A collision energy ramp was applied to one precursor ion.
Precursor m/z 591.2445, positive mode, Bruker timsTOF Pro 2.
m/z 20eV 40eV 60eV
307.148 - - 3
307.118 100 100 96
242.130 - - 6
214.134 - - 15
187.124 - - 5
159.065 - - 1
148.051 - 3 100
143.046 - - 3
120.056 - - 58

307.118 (C15H16N4NaO2+) is most intense at low collision energy but is overtaken by 148.051 (C7H6N3O+) at high collision energy.
Adduct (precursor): [2M+Na]+. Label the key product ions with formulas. 307.118 C15H16N4NaO2+, 148.051 C7H6N3O+, 120.056 C6H6N3+. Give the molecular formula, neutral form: C15H16N4O2. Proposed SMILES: Cn1ccc(-c2noc(-c3noc4c3CCCCC4)n2)c1.
